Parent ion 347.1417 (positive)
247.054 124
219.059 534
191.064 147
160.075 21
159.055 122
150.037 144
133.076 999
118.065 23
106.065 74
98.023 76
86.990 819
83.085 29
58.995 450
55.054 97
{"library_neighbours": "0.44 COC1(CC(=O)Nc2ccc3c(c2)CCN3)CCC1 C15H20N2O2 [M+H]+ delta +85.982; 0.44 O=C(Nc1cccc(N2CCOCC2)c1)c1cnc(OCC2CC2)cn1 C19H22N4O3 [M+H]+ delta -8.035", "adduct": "[M+H]+", "candidate_formulas": "C17H24ClFO4 (-0.8 ppm), C18H22N2O3S (-2.0 ppm), C13H25F3N2OS2 (-4.7 ppm); 42 CHNOPSFCl formulas within 5 ppm", "formula": "C18H22N2O3S", "groups": "carboxylic acid; lactam; thioether; benzene ring", "smiles": "Cc1ccc(N=C2SC(CC(=O)O)C(=O)N2C2CCCCC2)cc1", "instrument": "Orbitrap ID-X", "collision_energy": "60% (normalized)"}
